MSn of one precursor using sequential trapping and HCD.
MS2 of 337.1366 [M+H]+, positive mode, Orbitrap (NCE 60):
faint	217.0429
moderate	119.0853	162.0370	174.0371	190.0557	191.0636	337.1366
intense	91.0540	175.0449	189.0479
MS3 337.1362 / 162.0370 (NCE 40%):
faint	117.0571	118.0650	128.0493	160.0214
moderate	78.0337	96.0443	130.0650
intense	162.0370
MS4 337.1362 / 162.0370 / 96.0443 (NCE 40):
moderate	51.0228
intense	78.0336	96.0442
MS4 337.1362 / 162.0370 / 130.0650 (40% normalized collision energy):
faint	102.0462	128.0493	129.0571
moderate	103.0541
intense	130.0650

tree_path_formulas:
C20H21N2OS+, minus C11H13NO gives C9H8NS+, minus S gives C9H8N+
1. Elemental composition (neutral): C20H20N2OS
2. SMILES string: CCC(C(=O)NCc1ccnc(-c2cccs2)c1)c1ccccc1
